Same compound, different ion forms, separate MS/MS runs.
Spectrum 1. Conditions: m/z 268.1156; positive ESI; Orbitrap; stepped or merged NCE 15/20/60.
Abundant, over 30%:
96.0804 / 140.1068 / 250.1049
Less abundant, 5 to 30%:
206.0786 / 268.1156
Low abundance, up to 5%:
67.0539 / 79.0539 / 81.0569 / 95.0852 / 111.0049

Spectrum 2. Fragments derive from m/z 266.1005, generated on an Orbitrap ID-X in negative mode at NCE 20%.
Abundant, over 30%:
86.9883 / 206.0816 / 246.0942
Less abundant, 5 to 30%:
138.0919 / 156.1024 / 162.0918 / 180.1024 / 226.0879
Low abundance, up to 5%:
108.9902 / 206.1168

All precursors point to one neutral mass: 267.1083 from 268.1156 as [M+H]+, 267.1078 from 266.1005 as [M-H]-.
formula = C11H16F3NO3
fragments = from the [M-H]- precursor, 246.0942 C11H14F2NO3-; 226.0879 C11H13FNO3-; 206.0816 C11H12NO3-; 162.0918 C10H12NO-; 138.0919 C8H12NO-
smiles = O=C(O)CCC1CCCN(C(=O)CC(F)(F)F)C1
